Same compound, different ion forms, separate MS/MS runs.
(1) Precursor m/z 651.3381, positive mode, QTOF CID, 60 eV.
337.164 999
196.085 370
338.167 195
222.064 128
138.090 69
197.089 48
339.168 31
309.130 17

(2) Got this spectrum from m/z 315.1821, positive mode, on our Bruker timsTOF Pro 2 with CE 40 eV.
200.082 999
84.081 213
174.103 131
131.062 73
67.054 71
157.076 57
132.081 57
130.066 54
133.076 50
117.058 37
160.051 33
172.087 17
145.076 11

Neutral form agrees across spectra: 314.1744 from 651.3381 as [2M+Na]+, 314.1748 from 315.1821 as [M+H]+.
What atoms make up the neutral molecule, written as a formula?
C17H22N4O2
Annotate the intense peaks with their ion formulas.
from the [2M+Na]+ precursor, 337.164 C17H22N4NaO2+, 222.064 C11H9N3NaO+, 196.085 C10H11N3Na+, 138.090 C6H13NNaO+
Tentative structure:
COC1(CNC(=O)Nc2cc(C)n(-c3ccccc3)n2)CCC1
